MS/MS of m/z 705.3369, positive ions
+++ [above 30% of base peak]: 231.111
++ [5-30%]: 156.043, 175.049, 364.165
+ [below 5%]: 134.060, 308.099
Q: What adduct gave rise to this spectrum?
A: [2M+Na]+
Q: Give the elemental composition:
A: C19H23N3O3
Q: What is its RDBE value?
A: 10
Q: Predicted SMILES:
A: CC(C)(C)n1nc(C(=O)OCc2ccccc2C(N)=O)cc1C1CC1
Q: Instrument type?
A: Bruker timsTOF Pro 2
Q: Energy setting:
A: 60 eV
Q: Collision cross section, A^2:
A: 251.4
